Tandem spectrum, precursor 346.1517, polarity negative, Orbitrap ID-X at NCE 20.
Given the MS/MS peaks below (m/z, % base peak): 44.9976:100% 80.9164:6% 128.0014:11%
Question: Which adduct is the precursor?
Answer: [M+HCOO]-
Question: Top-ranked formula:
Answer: C15H19N5O2
Question: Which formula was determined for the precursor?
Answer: C16H20N5O4-
Question: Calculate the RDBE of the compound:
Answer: 9
Question: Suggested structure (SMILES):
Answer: N#Cc1nccnc1OC1CCN(C(=O)NC2CCCC2)C1
